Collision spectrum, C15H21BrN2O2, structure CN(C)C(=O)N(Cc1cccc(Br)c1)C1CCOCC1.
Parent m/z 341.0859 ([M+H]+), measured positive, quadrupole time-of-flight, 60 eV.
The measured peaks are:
| m/z | rel. int. |
|---|---|
| 168.9651 | 999 |
| 90.0467 | 322 |
| 89.0390 | 236 |
| 72.0449 | 192 |
